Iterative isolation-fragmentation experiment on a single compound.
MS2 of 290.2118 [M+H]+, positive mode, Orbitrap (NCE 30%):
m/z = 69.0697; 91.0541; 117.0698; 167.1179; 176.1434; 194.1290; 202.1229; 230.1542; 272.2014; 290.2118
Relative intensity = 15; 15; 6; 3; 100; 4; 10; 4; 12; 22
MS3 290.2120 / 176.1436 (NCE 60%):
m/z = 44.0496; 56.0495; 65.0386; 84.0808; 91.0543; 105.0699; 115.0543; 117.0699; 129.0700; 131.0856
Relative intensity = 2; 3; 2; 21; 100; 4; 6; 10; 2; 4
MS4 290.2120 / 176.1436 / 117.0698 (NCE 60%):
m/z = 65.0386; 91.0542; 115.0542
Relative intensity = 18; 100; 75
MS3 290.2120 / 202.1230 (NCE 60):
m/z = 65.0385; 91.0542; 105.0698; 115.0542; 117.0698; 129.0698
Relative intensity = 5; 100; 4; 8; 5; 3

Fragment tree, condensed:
C18H28NO2+, minus C6H10O2 gives C12H18N+, minus C3H9N gives C9H9+
C18H28NO2+, minus C5H12O gives C13H16NO+
1. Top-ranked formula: C18H27NO2
2. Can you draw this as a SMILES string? CC(C)C(O)CC(=O)N1CCC(Cc2ccccc2)CC1
